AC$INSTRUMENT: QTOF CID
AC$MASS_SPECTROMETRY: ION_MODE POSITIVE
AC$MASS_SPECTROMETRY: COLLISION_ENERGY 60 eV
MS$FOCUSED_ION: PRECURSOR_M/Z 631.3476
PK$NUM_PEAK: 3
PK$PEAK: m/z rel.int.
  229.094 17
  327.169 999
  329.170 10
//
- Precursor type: [2M+Na]+
- Molecular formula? C17H24N2O3
- Which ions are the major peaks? 327.169 C17H24N2NaO3+
- SMILES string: Cc1cc(C)cc(C(=O)NCC(=O)NC2(C)CCOCC2)c1
- Which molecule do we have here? 2-[(3,5-dimethylphenyl)formamido]-N-(4-methyloxan-4-yl)acetamide
